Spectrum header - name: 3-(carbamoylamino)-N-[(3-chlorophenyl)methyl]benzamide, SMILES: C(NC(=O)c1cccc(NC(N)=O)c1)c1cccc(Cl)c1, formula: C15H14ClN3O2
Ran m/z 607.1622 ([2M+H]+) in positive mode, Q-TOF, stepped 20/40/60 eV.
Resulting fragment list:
MZ: 127.018 304.084
norm. int.: 182 999
annotation: - [C15H15ClN3O2+]
